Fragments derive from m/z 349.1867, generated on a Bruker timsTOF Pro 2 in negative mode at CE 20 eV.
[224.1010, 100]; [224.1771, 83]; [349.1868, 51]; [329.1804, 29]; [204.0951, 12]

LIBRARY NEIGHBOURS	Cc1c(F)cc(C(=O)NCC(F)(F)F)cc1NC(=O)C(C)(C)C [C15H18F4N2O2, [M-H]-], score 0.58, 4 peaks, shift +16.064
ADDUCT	[M-H]-
NEUTRAL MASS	350.1930
FORMULA	C15H25F3N4O2
GROUPS	urea; piperidine; trifluoromethyl
SMILES	C1(NC(=O)NC2CCCCC2)CCN(C(=O)NCC(F)(F)F)CC1
